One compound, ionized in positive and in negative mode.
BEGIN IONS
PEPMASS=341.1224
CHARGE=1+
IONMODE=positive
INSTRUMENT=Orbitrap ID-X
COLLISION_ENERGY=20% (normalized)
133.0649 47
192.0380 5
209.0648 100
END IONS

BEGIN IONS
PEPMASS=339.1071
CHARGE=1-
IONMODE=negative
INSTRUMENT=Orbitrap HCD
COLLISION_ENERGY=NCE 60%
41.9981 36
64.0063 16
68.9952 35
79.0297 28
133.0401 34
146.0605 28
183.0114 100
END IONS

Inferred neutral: 340.1151 from 341.1224 as [M+H]+, 340.1144 from 339.1071 as [M-H]-
State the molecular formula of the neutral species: C15H15F3N4O2
Q: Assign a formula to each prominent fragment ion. from the [M+H]+ precursor, 209.0648 C6H8F3N4O+, 192.0380 C6H5F3N3O+, 133.0649 C9H9O+
In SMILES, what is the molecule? c1ccc2c(c1)C(NC(=O)Nc1cnn(CC(F)(F)F)c1)C(O)C2
